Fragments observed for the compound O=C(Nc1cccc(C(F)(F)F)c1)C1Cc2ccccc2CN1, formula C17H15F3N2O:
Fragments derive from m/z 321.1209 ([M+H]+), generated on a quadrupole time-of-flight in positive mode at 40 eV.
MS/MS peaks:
132.081, 100.0 [C9H10N+]
130.066, 43.2 [C9H8N+]
117.058, 6.6 [C8H7N+]
115.055, 6.3 [C9H7+]
105.071, 3.1
